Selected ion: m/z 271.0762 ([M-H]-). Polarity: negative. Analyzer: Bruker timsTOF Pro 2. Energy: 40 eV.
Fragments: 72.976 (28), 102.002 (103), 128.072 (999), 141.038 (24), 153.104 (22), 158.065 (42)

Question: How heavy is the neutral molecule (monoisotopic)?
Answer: 272.0831
Question: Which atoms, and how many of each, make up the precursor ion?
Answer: C11H15N2O4S-
Question: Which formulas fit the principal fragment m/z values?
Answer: 128.072 C6H10NO2-, 102.002 C3H4NOS-
Question: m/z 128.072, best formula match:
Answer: C6H10NO2-
Question: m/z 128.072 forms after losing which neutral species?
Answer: C5H5NO2S
Question: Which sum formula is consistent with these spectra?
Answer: C11H16N2O4S
Question: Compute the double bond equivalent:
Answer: 5
Question: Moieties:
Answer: carboxylic acid, amide, lactam, thioether
Question: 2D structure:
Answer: C(C(=O)NC1(C(=O)O)CCCC1)N1CSCC1=O
